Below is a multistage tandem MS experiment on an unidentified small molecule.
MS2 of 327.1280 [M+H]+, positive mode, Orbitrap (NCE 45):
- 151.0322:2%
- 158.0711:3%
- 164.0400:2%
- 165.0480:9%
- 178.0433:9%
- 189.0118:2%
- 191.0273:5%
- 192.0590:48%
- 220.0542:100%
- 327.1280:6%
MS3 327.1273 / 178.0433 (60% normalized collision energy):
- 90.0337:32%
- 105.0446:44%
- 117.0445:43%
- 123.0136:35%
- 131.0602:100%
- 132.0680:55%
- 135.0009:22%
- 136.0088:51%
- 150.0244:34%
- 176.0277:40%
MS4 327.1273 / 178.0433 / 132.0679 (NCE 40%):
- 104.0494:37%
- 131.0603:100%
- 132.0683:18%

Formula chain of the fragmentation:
C17H19N4OS+, minus C9H11NO gives C8H8N3S+, minus NS gives C8H8N2+
From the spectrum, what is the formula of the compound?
C17H18N4OS
Putative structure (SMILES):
CN(C)c1ccnc2sc(C(=O)NCc3ccccc3)c(N)c12
Give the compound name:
3-amino-N-benzyl-4-(dimethylamino)thieno[2,3-b]pyridine-2-carboxamide
